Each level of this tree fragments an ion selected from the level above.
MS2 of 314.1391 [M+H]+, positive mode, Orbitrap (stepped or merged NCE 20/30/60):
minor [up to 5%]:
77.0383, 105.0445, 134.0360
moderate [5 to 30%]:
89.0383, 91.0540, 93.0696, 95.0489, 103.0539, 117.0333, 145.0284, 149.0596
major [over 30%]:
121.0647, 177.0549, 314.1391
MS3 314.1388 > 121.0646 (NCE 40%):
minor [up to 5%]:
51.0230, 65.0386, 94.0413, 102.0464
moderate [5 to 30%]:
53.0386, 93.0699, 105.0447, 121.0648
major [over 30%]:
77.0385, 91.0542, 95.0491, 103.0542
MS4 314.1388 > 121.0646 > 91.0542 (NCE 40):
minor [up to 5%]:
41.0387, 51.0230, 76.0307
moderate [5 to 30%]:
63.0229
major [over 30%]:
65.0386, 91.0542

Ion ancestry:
C18H20NO4+ -(C10H11NO3)-> C8H9O+ -(CH2O)-> C7H7+
{"formula": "C18H19NO4", "class": "Methoxyphenols", "smiles": "COc1cc(C=CC(=O)NCCc2ccc(O)cc2)ccc1O", "name": "N-trans-Feruloyltyramine"}
